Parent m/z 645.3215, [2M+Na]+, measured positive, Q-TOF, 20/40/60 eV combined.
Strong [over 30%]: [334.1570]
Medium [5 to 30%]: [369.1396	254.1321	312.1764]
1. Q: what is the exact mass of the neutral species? 311.1667
2. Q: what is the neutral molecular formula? C15H25N3O2S
3. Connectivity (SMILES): N1(C(=O)c2cnn(C(C)C)c2)CCS(=O)C(CC)(CC)C1
